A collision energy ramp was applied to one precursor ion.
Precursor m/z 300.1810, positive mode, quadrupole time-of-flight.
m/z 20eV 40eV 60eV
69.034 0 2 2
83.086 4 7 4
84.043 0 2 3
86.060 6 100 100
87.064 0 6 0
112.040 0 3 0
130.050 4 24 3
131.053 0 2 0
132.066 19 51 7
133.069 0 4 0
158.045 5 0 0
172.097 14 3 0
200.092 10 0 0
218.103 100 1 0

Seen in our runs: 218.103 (C9H16NO5+) tops the low-energy scan, 86.060 (C4H8NO+) tops the high-energy scan.
What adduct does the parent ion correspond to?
[M+H]+
Propose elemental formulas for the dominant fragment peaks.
218.103 C9H16NO5+, 200.092 C9H14NO4+, 172.097 C8H14NO3+, 132.066 C5H10NO3+, 130.050 C5H8NO3+, 86.060 C4H8NO+
State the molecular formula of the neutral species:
C15H25NO5
Which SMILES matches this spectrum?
CCC(OC1CCCCC1)C(=O)N1CCOC(C(=O)O)C1
